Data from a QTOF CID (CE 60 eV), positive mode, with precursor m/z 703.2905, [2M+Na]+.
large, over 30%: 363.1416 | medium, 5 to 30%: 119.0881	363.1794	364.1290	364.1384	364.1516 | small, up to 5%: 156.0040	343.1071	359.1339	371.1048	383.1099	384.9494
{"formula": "C16H19F3N4O", "rdbe": "8", "name": "N-[1-(1H-1,2,4-triazol-3-yl)ethyl]-2-{[4-(trifluoromethyl)phenyl]methyl}butanamide", "smiles": "C(c1ccc(C(F)(F)F)cc1)C(CC)C(=O)NC(C)c1nc[nH]n1"}
